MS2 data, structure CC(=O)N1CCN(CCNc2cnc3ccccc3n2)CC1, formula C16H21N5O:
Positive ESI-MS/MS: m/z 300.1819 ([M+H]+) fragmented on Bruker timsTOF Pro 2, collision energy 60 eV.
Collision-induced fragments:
strong (>30%): 102.034 129.045 [C8H5N2+] 172.087 [C10H10N3+]
medium (5-30%): 112.076 [C6H10NO+] 130.040 145.077
weak (<5%): 75.023 99.092 [C5H11N2+] 104.051 113.107 [C6H13N2+] 119.061 [C7H7N2+] 120.045 [C7H6NO+] 144.057 [C8H6N3+] 157.065
Collision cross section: 169.2
